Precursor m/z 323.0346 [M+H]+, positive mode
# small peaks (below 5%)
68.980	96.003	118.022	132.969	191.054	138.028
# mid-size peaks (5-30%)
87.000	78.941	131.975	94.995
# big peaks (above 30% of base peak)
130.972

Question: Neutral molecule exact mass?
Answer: 322.0267
Question: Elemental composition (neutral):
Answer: C11H10ClF3N4S
Question: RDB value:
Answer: 7
Question: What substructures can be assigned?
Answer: tertiary amine; thiophene; trifluoromethyl; aryl chloride
Question: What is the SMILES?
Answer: FC(F)(F)c1nnc2n1CCN(Cc1cc(Cl)cs1)C2
Question: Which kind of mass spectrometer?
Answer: Bruker timsTOF Pro 2
Question: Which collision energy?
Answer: 60 eV
Question: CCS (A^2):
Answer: 167.5
